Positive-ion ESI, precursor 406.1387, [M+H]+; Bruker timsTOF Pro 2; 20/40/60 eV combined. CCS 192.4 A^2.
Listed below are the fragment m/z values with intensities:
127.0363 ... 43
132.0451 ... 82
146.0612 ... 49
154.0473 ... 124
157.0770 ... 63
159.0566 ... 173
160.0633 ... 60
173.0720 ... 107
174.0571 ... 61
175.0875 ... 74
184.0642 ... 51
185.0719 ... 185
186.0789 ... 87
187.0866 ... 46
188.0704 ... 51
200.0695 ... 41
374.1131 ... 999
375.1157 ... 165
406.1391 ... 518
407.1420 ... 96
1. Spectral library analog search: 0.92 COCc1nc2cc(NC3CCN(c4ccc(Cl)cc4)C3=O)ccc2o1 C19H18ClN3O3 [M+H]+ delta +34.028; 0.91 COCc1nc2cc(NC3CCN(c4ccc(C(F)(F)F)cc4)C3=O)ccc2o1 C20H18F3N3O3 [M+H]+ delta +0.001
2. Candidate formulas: C20H18F3N3O3 (+3.4 ppm), C15H25ClN5O4P (-4.6 ppm), C28H20ClN (+7.4 ppm), C14H23ClF3N3O5 (+8.9 ppm), C19H26Cl2FNO3 (+10.0 ppm); 152 CHNOPSFCl formulas within 10 ppm
3. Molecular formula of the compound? C20H18F3N3O3
4. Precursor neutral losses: CH4O (methanol) to 374.1131
5. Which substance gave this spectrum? 3-{[2-(methoxymethyl)-1,3-benzoxazol-5-yl]amino}-1-[2-(trifluoromethyl)phenyl]pyrrolidin-2-one
6. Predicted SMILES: c1cccc(N2CCC(Nc3ccc4oc(COC)nc4c3)C2=O)c1C(F)(F)F
